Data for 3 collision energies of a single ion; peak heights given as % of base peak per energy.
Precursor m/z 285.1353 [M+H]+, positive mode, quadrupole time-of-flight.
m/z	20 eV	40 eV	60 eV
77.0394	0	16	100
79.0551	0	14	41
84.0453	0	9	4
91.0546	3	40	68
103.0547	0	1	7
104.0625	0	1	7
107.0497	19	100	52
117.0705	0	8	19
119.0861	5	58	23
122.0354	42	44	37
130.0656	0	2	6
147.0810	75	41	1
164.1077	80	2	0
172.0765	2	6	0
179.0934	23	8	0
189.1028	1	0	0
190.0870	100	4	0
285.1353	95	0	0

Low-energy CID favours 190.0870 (C11H12NO2+), whereas high-energy CID favours 77.0394 (C6H5+).
1. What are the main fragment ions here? 190.0870 C11H12NO2+, 179.0934 C8H11N4O+, 164.1077 C10H14NO+, 147.0810 C10H11O+, 122.0354 C5H4N3O+, 119.0861 C9H11+, 117.0705 C9H9+, 107.0497 C7H7O+
2. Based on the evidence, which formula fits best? C15H16N4O2
3. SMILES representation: c1ccc2c(c1)CN(C(=O)Nc1cccnn1)C(C)CO2
